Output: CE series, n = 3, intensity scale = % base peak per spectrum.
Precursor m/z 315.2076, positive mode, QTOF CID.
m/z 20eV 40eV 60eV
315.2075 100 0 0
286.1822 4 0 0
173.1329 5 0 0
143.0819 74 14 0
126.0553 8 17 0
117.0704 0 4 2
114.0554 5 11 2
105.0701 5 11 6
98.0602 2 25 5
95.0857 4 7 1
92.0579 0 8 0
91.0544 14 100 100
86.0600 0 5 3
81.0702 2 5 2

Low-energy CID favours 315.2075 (C19H27N2O2+), whereas high-energy CID favours 91.0544 (C7H7+).
- Adduct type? [M+H]+
- MS2 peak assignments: 143.0819 C6H11N2O2+; 126.0553 C6H8NO2+; 114.0554 C5H8NO2+; 105.0701 C8H9+; 98.0602 C5H8NO+; 91.0544 C7H7+
- Assigned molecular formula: C19H26N2O2
- Putative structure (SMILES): O=C1CCC(C(=O)NC2CCCCC2Cc2ccccc2)CN1
